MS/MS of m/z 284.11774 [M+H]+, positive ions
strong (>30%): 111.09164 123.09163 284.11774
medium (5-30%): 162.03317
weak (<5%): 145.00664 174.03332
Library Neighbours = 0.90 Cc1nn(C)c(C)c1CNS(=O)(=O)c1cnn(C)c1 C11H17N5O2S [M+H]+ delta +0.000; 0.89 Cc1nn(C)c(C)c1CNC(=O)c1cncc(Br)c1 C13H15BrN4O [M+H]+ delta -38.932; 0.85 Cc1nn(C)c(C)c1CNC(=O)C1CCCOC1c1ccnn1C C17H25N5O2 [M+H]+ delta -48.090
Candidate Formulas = C9H11F2N9 (-0.3 ppm), C11H17N5O2S (+0.6 ppm), C11H14F5N3 (-1.1 ppm), C19H13N3 (-1.7 ppm), C8H18FN5O3S (-3.4 ppm); 10 CHNOPSFCl formulas within 5 ppm
Formula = C11H17N5O2S
Fragments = 162.03317 C4H8N3O2S+, 123.09163 C7H11N2+, 111.09164 C6H11N2+
Smiles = c1cnn(C)c1S(=O)(=O)NCc1c(C)nn(C)c1C
Instrument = Orbitrap ID-X
Collision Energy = NCE 20
